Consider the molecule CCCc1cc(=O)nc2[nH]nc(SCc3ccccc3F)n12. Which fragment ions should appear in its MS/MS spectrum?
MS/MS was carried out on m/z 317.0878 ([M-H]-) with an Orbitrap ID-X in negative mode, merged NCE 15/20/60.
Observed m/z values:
317.0871=6 [C15H14FN4OS-] 208.0425=100 [C8H8N4OS-] 180.0357=9 112.9855=8 71.9781=14 57.9751=18
